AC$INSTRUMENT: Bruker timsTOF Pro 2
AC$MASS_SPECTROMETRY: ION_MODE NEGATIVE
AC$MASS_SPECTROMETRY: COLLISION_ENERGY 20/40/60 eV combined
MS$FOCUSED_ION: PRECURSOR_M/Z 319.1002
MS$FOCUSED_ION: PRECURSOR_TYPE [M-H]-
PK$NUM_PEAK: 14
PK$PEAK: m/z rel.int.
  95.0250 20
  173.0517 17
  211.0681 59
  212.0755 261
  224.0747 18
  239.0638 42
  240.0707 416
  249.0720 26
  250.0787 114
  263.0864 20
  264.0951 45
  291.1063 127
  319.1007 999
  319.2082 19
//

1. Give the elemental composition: C18H13FN4O
2. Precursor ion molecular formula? C18H12FN4O-
3. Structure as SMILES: Cc1cc(F)c2[nH]c(-c3ccc(Oc4cnccn4)cc3)nc2c1
